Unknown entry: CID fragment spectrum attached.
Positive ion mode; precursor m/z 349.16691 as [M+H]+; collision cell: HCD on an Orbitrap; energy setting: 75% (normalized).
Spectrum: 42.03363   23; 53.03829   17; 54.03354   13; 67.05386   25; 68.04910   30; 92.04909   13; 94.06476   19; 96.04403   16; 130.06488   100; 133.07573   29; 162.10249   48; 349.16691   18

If [M+H]+ is correct, the neutral compound is 349.16691 - 1.0073 = 348.1596 Da.
5 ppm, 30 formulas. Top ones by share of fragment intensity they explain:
C17H21FN4O3 -0.4 ppm, 100%
C10H21FN10OS -2.4 ppm, 100%
C11H22FN8O2P +2.6 ppm, 100%
C20H20N4O2 +2.9 ppm, 100%
C10H18F2N10O2 +4.0 ppm, 100%
Coverage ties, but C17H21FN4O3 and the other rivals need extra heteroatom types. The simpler C20H20N4O2 is right (+2.9 ppm; RDBE 13).
Breaking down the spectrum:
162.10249 C9H12N3+, loss of C11H9NO2
133.07573 C8H9N2+, loss of C12H12N2O2
130.06488 C9H8N+, loss of C11H13N3O2
94.06476 C6H8N+, loss of C14H13N3O2
68.04910 C4H6N+, loss of C16H15N3O2
67.05386 C5H7+, loss of C15H14N4O2
42.03363 C2H4N+, loss of C18H17N3O2
Fragment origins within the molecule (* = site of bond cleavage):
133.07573 *c1cc(C)nc(C2CC2)n1
94.06476 *N(*)c1ccccc1
Answer: C20H20N4O2, Cc1cc(N2CC3C(=O)N(c4ccccc4)C(=O)C3C2)nc(C2CC2)n1
